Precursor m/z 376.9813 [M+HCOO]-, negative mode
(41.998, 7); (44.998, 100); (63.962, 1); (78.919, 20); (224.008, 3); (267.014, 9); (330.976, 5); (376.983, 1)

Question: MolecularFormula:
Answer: C11H13BrN2O3S
Question: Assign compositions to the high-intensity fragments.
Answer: 330.976 C11H12BrN2O3S-; 267.014 C11H12BrN2O-; 78.919 Br-; 41.998 CNO-
Question: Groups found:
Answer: amide, sulfonamide, benzene ring, aryl bromide
Question: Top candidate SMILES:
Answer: O=S1(=O)CCC(c2ccc(Br)cc2)N1CC(N)=O
Question: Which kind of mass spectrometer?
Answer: Orbitrap ID-X, MSn scans merged into one pseudo-MS2
Question: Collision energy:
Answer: NCE 15/20/40/60 merged
